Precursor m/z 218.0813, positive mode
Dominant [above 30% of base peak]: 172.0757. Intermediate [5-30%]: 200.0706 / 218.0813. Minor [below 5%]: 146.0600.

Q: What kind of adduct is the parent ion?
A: [M+H]+
Q: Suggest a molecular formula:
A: C12H11NO3
Q: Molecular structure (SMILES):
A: CC(C(=O)O)n1ccc2ccccc2c1=O
Q: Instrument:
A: Orbitrap ID-X
Q: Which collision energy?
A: NCE 20
